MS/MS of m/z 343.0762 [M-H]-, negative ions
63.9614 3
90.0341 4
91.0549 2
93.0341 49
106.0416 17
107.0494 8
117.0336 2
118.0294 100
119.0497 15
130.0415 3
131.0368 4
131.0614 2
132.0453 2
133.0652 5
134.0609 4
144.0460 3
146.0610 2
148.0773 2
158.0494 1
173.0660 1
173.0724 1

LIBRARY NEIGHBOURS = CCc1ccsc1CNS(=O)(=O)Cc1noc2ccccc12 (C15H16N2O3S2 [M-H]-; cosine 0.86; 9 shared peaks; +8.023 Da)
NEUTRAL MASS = 344.0831
FORMULA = C17H16N2O4S
SMILES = c1cccc2onc(CS(=O)(=O)NC3COc4ccccc4C3)c12
NAME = 1-(1,2-benzoxazol-3-yl)-N-(3,4-dihydro-2H-1-benzopyran-3-yl)methanesulfonamide
INSTRUMENT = Bruker timsTOF Pro 2
COLLISION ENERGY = 60 eV
CCS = 188.5
